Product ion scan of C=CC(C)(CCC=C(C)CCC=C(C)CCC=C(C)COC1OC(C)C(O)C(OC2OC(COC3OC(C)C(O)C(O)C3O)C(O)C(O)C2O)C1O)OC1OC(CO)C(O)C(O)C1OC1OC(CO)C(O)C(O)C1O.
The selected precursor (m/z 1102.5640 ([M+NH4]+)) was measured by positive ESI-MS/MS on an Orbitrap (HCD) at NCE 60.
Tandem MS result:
strong (>30%): 71.0489 83.0489 85.0281 105.0698
medium (5-30%): 81.0698
